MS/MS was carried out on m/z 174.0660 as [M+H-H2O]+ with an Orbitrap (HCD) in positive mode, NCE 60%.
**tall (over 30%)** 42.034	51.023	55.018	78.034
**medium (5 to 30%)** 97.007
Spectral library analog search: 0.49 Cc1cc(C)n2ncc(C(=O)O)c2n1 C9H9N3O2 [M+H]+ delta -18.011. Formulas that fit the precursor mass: C9H9N3O2 (-1.0 ppm). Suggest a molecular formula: C9H9N3O2. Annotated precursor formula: C9H8N3O+. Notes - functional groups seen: carboxylic acid; pyrazole; pyrimidine. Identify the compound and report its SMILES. Cc1cc(C)n2nc(C(=O)O)cc2n1.
